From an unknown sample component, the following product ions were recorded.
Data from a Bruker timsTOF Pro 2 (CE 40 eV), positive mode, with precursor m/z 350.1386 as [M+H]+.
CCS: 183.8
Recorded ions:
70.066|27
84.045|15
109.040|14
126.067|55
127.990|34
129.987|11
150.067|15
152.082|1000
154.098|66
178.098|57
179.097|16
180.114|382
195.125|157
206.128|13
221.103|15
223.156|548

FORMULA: C16H20ClN5O2
SMILES: CCOc1cc(C)nc(N2CCN(C(=O)c3cc(Cl)c[nH]3)CC2)n1
